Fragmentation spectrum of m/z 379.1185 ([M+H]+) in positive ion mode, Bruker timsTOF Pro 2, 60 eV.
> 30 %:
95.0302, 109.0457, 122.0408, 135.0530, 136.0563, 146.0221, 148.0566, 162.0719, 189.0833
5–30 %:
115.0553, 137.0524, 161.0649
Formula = C18H14F4N4O
Smiles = O=C(NCCc1ccn(-c2ccc(F)cc2)n1)c1cc(C(F)(F)F)ccn1
